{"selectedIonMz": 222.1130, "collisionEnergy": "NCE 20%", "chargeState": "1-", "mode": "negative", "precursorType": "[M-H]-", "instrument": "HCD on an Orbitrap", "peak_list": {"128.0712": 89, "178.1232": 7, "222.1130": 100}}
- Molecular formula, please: C12H17NO3
- Assign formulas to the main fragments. 178.1232 C11H16NO-, 128.0712 C6H10NO2-
- Substructures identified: carboxylic acid; amide; piperidine
- SMILES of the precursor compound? O=C(O)C1CCCCN1C(=O)C1CC=CC1
